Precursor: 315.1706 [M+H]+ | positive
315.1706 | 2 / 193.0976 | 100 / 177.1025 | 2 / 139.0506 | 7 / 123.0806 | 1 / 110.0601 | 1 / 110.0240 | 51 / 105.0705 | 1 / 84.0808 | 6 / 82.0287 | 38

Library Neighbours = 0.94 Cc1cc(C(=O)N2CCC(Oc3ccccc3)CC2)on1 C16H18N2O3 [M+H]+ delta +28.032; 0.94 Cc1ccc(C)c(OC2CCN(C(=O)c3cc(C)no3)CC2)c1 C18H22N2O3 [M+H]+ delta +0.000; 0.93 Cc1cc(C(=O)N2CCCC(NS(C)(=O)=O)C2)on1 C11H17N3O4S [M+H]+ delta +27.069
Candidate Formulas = C18H22N2O3 (+0.9 ppm), C8H20F2N8O3 (+2.2 ppm), C12H27ClN2O5 (+7.9 ppm); 36 CHNOPSFCl formulas within 10 ppm
Formula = C18H22N2O3
Smiles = c1ccc(C)c(OC2CCN(C(=O)c3cc(C)no3)CC2)c1C
Instrument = Bruker timsTOF Pro 2
Collision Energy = 20/40/60 eV combined
Ccs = 178.7
